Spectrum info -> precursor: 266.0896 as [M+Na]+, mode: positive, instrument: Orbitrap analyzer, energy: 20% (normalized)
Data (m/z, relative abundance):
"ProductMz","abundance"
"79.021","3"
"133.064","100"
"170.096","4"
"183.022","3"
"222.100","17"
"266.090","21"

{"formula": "C13H13N3O2", "smiles": "Cc1ccc(-n2nnc(C(=O)O)c2C2CC2)cc1"}
